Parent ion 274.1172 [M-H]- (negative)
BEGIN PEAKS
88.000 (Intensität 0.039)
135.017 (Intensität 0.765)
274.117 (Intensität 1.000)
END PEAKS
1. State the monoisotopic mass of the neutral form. 275.1245
2. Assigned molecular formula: C12H16F3N3O
3. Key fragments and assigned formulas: 135.017 C4H2F3N2-
4. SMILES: CC(C)C1CC(NC(=O)c2[nH]ncc2C(F)(F)F)C1
5. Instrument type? Orbitrap ID-X
6. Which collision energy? 20% (normalized)
